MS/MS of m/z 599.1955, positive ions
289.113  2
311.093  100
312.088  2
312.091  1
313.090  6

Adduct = [2M+Na]+
Formula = C14H16N4OS
Precursor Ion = C28H32N8NaO2S2+
Instrument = Bruker timsTOF Pro 2
Collision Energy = 40 eV
Ccs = 232.5
